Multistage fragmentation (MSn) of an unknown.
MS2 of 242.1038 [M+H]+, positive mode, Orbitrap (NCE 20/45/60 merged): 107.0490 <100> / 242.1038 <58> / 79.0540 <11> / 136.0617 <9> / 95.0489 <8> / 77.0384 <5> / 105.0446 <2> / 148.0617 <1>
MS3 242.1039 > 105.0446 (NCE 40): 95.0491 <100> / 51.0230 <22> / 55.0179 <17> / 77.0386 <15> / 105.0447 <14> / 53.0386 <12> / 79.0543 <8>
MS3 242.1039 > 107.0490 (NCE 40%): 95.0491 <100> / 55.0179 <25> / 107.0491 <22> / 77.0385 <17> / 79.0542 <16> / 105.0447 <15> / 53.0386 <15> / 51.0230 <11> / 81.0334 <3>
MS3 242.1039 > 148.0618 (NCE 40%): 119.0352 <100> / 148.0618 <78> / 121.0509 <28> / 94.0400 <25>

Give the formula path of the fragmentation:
C12H12N5O+ -(C5H5N5)-> C7H7O+
C12H12N5O+ -(C6H6O)-> C6H6N5+
formula	C12H11N5O
class	Purines and purine derivatives
smiles	Oc1cccc(CNc2ncnc3nc[nH]c23)c1
name	3-[(9H-purin-6-ylamino)methyl]phenol
